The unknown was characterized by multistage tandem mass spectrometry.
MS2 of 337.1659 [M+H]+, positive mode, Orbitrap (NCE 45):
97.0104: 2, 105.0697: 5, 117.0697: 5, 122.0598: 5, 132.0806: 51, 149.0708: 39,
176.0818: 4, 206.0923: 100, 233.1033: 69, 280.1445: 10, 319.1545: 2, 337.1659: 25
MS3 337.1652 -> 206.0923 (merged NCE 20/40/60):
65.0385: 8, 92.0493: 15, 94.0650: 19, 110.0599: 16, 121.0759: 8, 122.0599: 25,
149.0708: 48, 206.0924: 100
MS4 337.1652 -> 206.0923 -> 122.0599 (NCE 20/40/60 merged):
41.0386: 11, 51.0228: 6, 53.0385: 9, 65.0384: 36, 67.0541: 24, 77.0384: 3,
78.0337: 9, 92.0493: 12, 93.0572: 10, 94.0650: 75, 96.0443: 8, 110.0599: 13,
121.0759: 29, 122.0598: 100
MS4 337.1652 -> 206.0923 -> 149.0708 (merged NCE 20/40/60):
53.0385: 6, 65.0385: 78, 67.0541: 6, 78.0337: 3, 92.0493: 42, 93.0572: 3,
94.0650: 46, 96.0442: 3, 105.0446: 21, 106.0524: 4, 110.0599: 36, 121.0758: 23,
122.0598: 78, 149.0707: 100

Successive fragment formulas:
C19H21N4O2+ -(C9H9N)-> C10H12N3O2+ -(C2H3NO)-> C8H9N2O+
1. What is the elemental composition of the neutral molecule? C19H20N4O2
2. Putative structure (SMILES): Cc1cnc2c(c1N1CCc3ccccc3C1)c(=O)n(C)c(=O)n2C
